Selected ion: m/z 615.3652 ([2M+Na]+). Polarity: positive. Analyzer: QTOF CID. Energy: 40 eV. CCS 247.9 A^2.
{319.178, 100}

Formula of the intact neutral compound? C19H24N2O
